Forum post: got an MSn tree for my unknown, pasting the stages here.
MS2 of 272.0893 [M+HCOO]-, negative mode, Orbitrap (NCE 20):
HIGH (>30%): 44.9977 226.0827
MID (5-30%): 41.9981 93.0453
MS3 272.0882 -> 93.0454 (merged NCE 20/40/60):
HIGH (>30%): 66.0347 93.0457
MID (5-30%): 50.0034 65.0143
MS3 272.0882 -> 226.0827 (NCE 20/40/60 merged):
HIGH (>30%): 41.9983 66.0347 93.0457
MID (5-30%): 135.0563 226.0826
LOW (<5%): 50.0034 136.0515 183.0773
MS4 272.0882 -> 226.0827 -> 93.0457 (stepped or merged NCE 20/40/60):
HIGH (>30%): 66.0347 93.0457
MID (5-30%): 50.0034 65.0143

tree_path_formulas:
C10H14N3O6- -(C5H9NO6)-> C5H5N2-
C10H14N3O6- -(CH2O2)-> C9H12N3O4- -(C4H7NO4)-> C5H5N2-
1. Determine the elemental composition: C9H13N3O4
2. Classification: Pyrimidine 2-deoxyribonucleosides
3. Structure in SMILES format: Nc1ccn(C2CC(O)C(CO)O2)c(=O)n1
